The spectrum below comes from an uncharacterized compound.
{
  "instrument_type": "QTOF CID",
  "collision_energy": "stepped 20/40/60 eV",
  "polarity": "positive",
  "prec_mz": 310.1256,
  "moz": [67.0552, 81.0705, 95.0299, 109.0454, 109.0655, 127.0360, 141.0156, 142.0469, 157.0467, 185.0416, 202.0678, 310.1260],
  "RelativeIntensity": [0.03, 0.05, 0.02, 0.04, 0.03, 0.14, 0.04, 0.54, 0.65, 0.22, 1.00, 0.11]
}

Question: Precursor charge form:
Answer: [M+H]+
Question: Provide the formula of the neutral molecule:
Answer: C16H17F2NO3
Question: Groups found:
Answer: ester; amide; methoxy; benzene ring; aryl fluoride
Question: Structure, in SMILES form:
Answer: COC(=O)C(NC(=O)CC1C=CCC1)c1cc(F)ccc1F
